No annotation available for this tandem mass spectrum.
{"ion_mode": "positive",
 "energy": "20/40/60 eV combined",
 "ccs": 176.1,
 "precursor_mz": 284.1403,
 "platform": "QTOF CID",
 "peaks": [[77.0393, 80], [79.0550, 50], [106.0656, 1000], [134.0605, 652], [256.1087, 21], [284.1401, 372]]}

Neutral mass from [M+H]+: 284.1403 - 1.0073 = 283.1330 Da.
Note: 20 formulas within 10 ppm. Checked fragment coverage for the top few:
C13H18FN3O3 -0.7 ppm, 99%
C16H17N3O2 +3.3 ppm, 100%
C11H18ClN7 +6.4 ppm, 100%
Equal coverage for C16H17N3O2 and C11H18ClN7 in the MS/MS; the formula we report is C16H17N3O2 (+3.3 ppm, RDBE 10).
Taking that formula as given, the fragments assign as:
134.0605 C8H8NO+, loss of C8H10N2O
106.0656 C7H8N+, loss of C9H10N2O2
79.0550 C6H7+, loss of C10H11N3O2
77.0393 C6H5+, loss of C10H13N3O2; phenyl
Suggested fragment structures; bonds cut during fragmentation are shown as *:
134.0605 *Cc1ccc(C(N)=O)cc1
79.0550 *c1ccc(*)cc1
77.0393 *c1ccc(*)cc1
Candidate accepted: C(N)(=O)c1ccc(Cn2cnc(C3CCC3)cc2=O)cc1, C16H17N3O2.
Alternative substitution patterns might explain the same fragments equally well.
